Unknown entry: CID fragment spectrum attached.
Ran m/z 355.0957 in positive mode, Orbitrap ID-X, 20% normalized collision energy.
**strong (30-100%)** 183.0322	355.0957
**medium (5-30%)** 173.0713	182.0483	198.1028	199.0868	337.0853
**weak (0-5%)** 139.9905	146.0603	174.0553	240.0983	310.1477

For [M+H]+ the neutral molecule weighs 355.0957 - 1.0073 = 354.0884.
Elemental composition C18H15ClN4O2 (+0.2 ppm, RDBE 13), picked from 62 formulas within 5 ppm.
Fragment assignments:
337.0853 C18H14ClN4O+, loss of water (H2O)
199.0868 C12H11N2O+, loss of C6H5ClN2O
198.1028 C12H12N3+, loss of C6H4ClNO2
183.0322 C8H8ClN2O+, loss of C10H8N2O
173.0713 C10H9N2O+, loss of C8H7ClN2O
Fragment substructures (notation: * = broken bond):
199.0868 *CCNC(=O)c1ccc2ccccc2n1
183.0322 *CCNC(=O)c1cccnc1Cl
173.0713 *NC(=O)c1ccc2ccccc2n1
This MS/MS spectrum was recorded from O=C(NCCNC(=O)c1cccnc1Cl)c1ccc2ccccc2n1, which has the formula C18H15ClN4O2.
